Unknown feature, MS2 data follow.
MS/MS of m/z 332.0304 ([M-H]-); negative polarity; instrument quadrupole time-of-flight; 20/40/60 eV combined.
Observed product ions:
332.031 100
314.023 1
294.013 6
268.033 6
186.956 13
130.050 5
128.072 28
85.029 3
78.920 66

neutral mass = 333.0376
precursor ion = C13H16BrFNO3-
fragments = 294.013 C13H13BrNO2-; 268.033 C12H15BrNO-; 186.956 C7H5BrF-; 128.072 C6H10NO2-; 78.920 Br-
diagnostic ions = 78.920 = bromide
formula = C13H17BrFNO3
rdbe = 5
groups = carboxylic acid, alcohol, tertiary amine, benzene ring, aryl fluoride, aryl bromide
smiles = CCN(Cc1cc(Br)ccc1F)CC(C)(O)C(=O)O
name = 3-{[(5-bromo-2-fluorophenyl)methyl](ethyl)amino}-2-hydroxy-2-methylpropanoic acid
